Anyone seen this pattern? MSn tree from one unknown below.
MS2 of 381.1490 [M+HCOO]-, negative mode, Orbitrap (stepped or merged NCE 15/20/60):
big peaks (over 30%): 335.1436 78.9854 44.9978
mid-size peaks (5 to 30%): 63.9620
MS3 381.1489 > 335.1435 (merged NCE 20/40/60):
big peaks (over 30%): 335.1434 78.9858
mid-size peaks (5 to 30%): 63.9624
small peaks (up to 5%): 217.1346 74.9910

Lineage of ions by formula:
C18H25N2O5S- -(CH2O2)-> C17H23N2O3S-
Question: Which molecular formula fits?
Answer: C17H24N2O3S
Question: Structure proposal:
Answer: O=C(NC1CCS(=O)(=O)C1)N1CCC(Cc2ccccc2)CC1
